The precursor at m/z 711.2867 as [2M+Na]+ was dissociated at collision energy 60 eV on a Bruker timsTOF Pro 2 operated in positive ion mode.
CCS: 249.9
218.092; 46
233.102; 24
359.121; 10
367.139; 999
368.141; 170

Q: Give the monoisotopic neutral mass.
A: 344.1485
Q: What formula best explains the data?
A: C17H20N4O4
Q: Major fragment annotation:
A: 218.092 C11H12N3O2+
Q: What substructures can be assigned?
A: lactam; piperazine; furan
Q: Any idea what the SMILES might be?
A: CCN1CCN(CCc2noc(C3CC3c3ccco3)n2)C(=O)C1=O
